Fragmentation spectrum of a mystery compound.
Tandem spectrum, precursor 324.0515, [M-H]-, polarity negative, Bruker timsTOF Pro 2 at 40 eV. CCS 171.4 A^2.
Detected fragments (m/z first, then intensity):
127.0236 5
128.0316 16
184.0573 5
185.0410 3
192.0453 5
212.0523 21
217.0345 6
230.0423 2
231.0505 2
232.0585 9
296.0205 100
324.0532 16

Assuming [M-H]-, what neutral mass results? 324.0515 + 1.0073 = 325.0588 Da.
80 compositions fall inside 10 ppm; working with C15H13F2NO3S (+1.1 ppm; RDBE 9).
Breaking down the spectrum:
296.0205 C13H8F2NO3S-, loss of ethylene (C2H4)
128.0316 C6H4F2N-, loss of C9H8O3S
Rough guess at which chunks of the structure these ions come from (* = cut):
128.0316 *Nc1cc(F)ccc1F
Top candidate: N-(2,5-difluorophenyl)-3,4-dihydro-2H-1-benzopyran-6-sulfonamide, C15H13F2NO3S, SMILES Fc1ccc(F)cc1NS(=O)(=O)c1ccc2c(c1)CCCO2
